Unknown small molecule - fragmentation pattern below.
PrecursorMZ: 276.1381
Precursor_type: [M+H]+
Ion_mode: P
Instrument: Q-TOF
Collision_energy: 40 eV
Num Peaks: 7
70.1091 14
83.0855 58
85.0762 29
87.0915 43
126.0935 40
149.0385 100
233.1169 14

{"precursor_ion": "C11H22N3O3S+", "fragments": "149.0385 C4H9N2O2S+; 87.0915 C4H11N2+; 83.0855 C6H11+", "formula": "C11H21N3O3S", "smiles": "CC(C)(C(=O)N1CCN(S(N)(=O)=O)CC1)C1CC1"}
